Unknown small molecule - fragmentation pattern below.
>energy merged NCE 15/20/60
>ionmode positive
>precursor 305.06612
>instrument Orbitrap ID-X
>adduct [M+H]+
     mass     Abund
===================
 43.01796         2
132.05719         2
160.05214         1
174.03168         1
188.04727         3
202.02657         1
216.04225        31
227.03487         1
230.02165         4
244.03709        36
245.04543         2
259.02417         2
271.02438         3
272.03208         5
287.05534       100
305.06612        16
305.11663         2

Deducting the [M+H]+ adduct from the precursor gives 305.06612 - 1.0073 = 304.0588 Da.
Against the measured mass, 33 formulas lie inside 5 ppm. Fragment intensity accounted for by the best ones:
C10H9N8O2P +0.8 ppm, 81%
C15H12O7 +1.8 ppm, 98%
C13H14F2O4S +2.5 ppm, 83%
C15H12O7 is favoured by the fragmentation data (+1.8 ppm; RDBE 10).
Given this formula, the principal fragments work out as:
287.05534 C15H11O6+, loss of water (H2O)
272.03208 C14H8O6+, loss of CH5O
271.02438 C14H7O6+, loss of CH6O
244.03709 C13H8O5+, loss of C2H5O2
230.02165 C12H6O5+, loss of C3H7O2
216.04225 C12H8O4+, loss of C3H5O3
188.04727 C11H8O3+, loss of C4H5O4
To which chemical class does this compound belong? Organoheterocyclic compounds > Benzopyrans > 1-benzopyrans
The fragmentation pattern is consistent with c12oc3cc(OC)c(O)c(C(=O)O)c3c(=O)c1COC(C)=C2, formula C15H12O7.
